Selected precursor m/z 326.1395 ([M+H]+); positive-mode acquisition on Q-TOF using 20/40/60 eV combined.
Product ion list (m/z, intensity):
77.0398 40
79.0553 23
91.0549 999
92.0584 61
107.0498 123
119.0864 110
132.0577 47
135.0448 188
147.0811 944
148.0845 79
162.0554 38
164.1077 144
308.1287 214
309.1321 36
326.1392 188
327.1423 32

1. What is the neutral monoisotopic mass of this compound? 325.1314
2. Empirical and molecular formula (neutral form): C19H19NO4
3. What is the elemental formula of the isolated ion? C19H20NO4+
4. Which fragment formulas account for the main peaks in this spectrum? 308.1287 C19H18NO3+; 164.1077 C10H14NO+; 147.0811 C10H11O+; 135.0448 C8H7O2+; 91.0549 C7H7+
5. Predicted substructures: carboxylic acid, amide, benzene ring
6. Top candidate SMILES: CC(NC(=O)Cc1cccc(C(=O)O)c1)C1COc2ccccc21
